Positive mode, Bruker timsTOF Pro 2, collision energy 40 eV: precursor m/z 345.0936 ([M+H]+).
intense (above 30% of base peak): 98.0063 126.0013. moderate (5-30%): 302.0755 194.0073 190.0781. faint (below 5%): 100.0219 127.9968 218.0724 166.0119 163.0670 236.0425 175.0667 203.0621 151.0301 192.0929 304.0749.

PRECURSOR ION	C15H14FN6OS+
FORMULA	C15H13FN6OS
NAME	N-[5-(5-cyclopropyl-1H-1,2,3,4-tetrazol-1-yl)-2-fluorophenyl]-2-methyl-1,3-thiazole-5-carboxamide
SMILES	n1nnn(-c2ccc(F)c(NC(=O)c3cnc(C)s3)c2)c1C1CC1
